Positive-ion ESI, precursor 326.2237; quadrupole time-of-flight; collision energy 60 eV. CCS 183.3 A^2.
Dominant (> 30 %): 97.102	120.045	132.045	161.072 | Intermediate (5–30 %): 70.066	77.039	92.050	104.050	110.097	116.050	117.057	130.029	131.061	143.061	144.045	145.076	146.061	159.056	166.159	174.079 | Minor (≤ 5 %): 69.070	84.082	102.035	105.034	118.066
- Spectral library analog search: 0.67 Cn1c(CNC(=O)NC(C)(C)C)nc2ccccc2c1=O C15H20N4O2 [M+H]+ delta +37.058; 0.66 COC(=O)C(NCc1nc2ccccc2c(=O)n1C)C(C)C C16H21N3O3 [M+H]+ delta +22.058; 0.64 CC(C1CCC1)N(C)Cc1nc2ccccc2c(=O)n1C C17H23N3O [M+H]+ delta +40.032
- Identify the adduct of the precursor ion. [M+H]+
- Formula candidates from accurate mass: C20H27N3O (+3.1 ppm), C14H29F2N3O3 (-3.9 ppm), C10H25F2N9O (+4.3 ppm), C15H27F4N3 (+7.1 ppm); 15 CHNOPSFCl formulas within 10 ppm
- What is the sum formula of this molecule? C20H27N3O
- Major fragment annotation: 174.079 C10H10N2O+; 166.159 C11H20N+; 161.072 C9H9N2O+; 159.056 C9H7N2O+; 144.045 C9H6NO+; 130.029 C8H4NO+; 97.102 C7H13+; 70.066 C4H8N+
- Seeing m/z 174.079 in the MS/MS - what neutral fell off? C10H18N
- Putative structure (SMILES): CC1CCC(N(Cc2nc3ccccc3c(=O)n2C)C2CC2)CC1
- Chemical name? 2-{[cyclopropyl(4-methylcyclohexyl)amino]methyl}-3-methyl-3,4-dihydroquinazolin-4-one
